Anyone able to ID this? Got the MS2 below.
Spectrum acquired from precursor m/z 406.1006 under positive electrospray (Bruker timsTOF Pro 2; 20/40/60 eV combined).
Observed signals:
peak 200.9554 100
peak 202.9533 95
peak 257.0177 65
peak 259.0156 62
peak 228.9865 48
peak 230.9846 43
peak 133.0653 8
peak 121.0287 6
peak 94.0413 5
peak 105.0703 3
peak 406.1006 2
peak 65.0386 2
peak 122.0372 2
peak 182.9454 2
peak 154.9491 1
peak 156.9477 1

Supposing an [M+H]+ ion, M works out to 406.1006 - 1.0073 = 405.0933 Da.
Elemental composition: C20H24BrNO3, -1.6 ppm, RDBE 9.
Top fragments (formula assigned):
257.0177 C11H14BrO2+, loss of C9H11NO
228.9865 C9H10BrO2+, loss of C11H15NO
133.0653 C9H9O+, loss of C11H16BrNO2
For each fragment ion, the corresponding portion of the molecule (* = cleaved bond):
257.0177 *Cc1cc(Br)c(OCC)c(OCC)c1
133.0653 *C1c2ccccc2CC1O
Output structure C1(O)Cc2ccccc2C1NCc1cc(Br)c(OCC)c(OCC)c1, formula C20H24BrNO3.
